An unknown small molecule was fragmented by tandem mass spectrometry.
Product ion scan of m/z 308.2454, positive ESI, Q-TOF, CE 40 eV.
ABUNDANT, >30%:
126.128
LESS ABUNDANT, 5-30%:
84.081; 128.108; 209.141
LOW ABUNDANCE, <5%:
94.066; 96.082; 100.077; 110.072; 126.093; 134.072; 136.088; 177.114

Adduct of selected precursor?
[M+H]+
Mass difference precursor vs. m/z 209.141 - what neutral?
C6H13N
Motif-indicating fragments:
84.081 = tetrahydropyridinium (piperidine type)
Predicted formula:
C16H29N5O
Which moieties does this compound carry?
methoxy, tertiary amine, piperidine, pyrrolidine
In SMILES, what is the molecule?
COC1CC(c2nc(C)n[nH]2)N(CCN2CCC(C)CC2)C1
